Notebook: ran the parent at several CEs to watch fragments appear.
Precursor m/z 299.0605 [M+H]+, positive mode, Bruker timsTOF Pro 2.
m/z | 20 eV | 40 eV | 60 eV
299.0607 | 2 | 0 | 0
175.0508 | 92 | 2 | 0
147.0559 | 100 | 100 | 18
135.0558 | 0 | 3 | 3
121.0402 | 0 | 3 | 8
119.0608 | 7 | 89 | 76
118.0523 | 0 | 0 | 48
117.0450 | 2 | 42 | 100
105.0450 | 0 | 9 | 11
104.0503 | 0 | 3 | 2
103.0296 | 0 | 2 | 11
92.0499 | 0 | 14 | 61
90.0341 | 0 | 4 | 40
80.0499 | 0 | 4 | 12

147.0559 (C8H7N2O+) dominates at low energy and 117.0450 (C7H5N2+) at high energy.
Interpreted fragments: 175.0508 C9H7N2O2+; 147.0559 C8H7N2O+; 119.0608 C7H7N2+; 118.0523 C7H6N2+; 117.0450 C7H5N2+; 105.0450 C6H5N2+; 103.0296 C6H3N2+; 92.0499 C6H6N+. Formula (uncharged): C14H10N4O2S. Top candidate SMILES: Cc1ccn(Cc2nc(-c3ccsc3)no2)c(=O)c1C#N.
